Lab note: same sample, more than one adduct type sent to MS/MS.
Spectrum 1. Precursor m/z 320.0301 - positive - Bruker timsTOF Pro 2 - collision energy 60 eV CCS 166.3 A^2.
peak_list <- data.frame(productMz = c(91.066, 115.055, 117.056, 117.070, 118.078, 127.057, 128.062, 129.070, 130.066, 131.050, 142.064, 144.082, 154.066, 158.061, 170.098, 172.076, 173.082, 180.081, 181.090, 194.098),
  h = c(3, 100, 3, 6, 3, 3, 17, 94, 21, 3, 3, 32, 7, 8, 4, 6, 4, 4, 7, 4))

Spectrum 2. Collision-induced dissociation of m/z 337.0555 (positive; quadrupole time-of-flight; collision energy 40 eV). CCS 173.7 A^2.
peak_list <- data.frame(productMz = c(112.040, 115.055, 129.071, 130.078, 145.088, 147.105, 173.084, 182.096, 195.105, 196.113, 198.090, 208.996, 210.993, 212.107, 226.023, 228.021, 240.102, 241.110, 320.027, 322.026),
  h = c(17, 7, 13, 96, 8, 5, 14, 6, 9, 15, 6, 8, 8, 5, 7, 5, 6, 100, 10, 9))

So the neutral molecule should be 336.0494 from 320.0301 as [M+H-NH3]+, 336.0482 from 337.0555 as [M+H]+.
FORMULA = C15H17BrN2O2
FRAGMENTS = from the [M+H]+ precursor, 241.110 C15H15NO2+; 196.113 C14H14N+; 173.084 C11H11NO+; 130.078 C10H10+; 112.040 C5H6NO2+
SMILES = Cc1cc2c(cc1Br)CN(C(=O)C1CC1C(N)=O)CC2
